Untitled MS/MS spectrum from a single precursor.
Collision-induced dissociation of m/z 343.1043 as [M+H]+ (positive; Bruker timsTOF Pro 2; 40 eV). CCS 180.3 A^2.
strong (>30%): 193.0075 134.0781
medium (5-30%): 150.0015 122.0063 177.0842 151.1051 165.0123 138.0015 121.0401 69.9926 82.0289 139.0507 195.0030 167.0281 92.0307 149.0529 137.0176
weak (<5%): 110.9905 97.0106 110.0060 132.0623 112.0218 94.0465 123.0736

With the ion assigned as [M+H]+, the free molecule has mass 343.1043 - 1.0073 = 342.0970.
Filtering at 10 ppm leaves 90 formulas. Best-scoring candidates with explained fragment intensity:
C9H20ClN6O4P -0.6 ppm, 91%
C11H17F3N4O3S -0.9 ppm, 100%
C14H16F2N4O2S +2.4 ppm, 100%
C12H21F2N2O3PS -2.4 ppm, 98%
Fragment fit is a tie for C14H16F2N4O2S and C11H17F3N4O3S. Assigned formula C14H16F2N4O2S (+2.4 ppm, RDBE 8).
Diagnostic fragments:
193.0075 C8H5N2O2S+, loss of C6H12F2N2
177.0842 C7H11F2N2O+, loss of C7H6N2OS
151.1051 C6H13F2N2+, loss of C8H4N2O2S
149.0529 C5H7F2N2O+, loss of C9H10N2OS
134.0781 C6H10F2N+, loss of C8H7N3O2S
122.0063 C6H4NS+, loss of C8H13F2N3O2
121.0401 C6H5N2O+, loss of C8H12F2N2OS
92.0307 C3H4F2N+, loss of C11H13N3O2S
82.0289 C4H4NO+, loss of C10H13F2N3OS
Q: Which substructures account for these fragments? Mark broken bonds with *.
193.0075 *C(=O)Nc1cc(-c2cccs2)on1
177.0842 *C(=O)NC1CCN(CC(F)F)C1
151.1051 *NC1CCN(CC(F)F)C1
134.0781 *C1CCN(CC(F)F)C1
The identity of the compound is C(=O)(Nc1cc(-c2cccs2)on1)NC1CCN(CC(F)F)C1, formula C14H16F2N4O2S.
